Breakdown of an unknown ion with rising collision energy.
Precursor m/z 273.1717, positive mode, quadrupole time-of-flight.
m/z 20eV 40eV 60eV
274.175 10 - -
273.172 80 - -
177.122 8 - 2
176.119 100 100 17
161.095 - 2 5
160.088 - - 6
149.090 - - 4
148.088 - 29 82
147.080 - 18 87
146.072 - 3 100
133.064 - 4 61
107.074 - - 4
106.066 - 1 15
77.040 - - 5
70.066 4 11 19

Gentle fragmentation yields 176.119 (C10H14N3+) as the main ion, while stronger fragmentation makes 146.072 (C8H8N3+) the main ion.
The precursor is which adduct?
[M+H]+
Determine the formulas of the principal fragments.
176.119 C10H14N3+, 148.088 C8H10N3+, 146.072 C8H8N3+, 70.066 C4H8N+
Formula:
C15H20N4O
2D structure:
Cc1ccc2c(c1)nc(NC(=O)C1CCCN1)n2CC
